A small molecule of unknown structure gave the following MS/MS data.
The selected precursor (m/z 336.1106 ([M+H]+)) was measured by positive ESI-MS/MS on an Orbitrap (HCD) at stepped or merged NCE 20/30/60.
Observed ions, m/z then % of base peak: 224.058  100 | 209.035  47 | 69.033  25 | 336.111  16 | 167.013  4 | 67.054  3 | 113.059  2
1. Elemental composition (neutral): C16H18ClN3O3
2. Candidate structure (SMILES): COc1ccc(Cl)cc1-c1cc(NC(=O)CC2CCOC2)n[nH]1
